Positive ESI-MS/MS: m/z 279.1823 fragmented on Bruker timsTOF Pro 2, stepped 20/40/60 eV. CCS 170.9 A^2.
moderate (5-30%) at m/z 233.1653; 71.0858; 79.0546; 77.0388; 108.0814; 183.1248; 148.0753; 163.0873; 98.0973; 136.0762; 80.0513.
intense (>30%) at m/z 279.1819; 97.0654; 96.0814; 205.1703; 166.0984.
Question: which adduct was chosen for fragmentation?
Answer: [M+H]+
Question: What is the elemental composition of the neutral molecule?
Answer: C14H22N4O2
Question: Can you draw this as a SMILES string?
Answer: C=CC1OCCC1NC(=O)c1cn(CCC(C)C)nn1
